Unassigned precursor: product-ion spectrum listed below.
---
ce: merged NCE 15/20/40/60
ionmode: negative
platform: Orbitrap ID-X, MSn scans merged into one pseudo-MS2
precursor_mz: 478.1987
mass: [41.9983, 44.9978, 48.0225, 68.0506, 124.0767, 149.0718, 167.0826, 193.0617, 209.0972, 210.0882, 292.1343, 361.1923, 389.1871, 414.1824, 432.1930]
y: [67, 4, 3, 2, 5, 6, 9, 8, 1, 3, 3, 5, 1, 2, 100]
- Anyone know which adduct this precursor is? [M+HCOO]-
- Which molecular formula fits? C25H27N3O4
- Structural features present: amide; imide; urea; benzene ring
- What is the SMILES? CC1Cc2cc(-c3ccc(CNC(=O)C4CCC5(CC4)NC(=O)NC5=O)cc3)ccc2O1
